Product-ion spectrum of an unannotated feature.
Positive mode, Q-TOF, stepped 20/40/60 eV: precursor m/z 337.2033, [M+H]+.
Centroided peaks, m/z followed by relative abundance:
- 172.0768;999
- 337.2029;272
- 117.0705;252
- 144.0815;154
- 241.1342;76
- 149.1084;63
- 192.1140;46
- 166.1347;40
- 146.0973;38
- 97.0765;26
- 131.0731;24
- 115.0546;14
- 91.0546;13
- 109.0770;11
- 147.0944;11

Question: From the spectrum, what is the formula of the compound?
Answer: C20H24N4O
Question: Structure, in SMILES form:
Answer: Cc1cc(C)c2cc(C(=O)N3CCCC3c3cn(C)nc3C)[nH]c2c1
